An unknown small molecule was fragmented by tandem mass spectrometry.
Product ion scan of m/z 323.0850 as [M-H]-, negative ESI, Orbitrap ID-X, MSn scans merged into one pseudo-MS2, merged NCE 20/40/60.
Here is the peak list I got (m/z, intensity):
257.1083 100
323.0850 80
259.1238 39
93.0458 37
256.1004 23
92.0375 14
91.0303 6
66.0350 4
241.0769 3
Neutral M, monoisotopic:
324.0932
What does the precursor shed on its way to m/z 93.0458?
C13H10O2S
Give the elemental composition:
C18H16N2O2S
Unsaturation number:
12
What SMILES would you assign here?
Cc1ccc(-c2ccc(S(=O)(=O)Nc3cccnc3)cc2)cc1
